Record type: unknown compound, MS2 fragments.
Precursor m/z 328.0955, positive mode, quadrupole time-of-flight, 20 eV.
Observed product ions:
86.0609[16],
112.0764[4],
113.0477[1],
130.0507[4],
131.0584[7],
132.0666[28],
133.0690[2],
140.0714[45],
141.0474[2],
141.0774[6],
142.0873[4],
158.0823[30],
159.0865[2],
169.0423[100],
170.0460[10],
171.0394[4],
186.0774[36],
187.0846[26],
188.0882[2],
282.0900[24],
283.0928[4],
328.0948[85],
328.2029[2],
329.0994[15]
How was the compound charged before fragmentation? [M+H]+
Deduce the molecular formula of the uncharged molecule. C15H18ClNO5
Annotated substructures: carboxylic acid, amide, benzene ring, morpholine, aryl chloride
Suggested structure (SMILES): Cc1ccc(Cl)c(OC(C)C(=O)N2CCOC(C(=O)O)C2)c1
Give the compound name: 4-[2-(2-chloro-5-methylphenoxy)propanoyl]morpholine-2-carboxylic acid
